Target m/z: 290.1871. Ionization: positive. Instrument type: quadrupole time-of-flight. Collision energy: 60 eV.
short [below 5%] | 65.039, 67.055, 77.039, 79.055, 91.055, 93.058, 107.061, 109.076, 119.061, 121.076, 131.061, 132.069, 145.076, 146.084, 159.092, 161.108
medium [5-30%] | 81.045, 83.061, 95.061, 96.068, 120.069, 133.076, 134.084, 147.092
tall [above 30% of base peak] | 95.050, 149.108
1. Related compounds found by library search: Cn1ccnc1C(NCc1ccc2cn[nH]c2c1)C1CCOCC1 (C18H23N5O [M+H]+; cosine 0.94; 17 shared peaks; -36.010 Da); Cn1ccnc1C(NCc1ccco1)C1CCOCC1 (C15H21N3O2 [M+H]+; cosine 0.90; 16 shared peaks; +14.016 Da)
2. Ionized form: [M+H]+
3. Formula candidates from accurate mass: C9H23N9S (+0.4 ppm), C16H23N3O2 (+2.8 ppm), C14H28NO3P (-3.0 ppm), C15H28ClNO2 (-3.6 ppm), C11H23F4N3O (+7.3 ppm); 10 CHNOPSFCl formulas within 10 ppm
4. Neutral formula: C16H23N3O2
5. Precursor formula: C16H24N3O2+
6. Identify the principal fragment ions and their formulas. 149.108 C9H13N2+, 147.092 C9H11N2+, 134.084 C8H10N2+, 133.076 C8H9N2+, 96.068 C5H8N2+, 95.061 C5H7N2+, 95.050 C6H7O+, 83.061 C4H7N2+
7. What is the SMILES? Cc1ccc(CNC(c2nccn2C)C2CCOCC2)o1
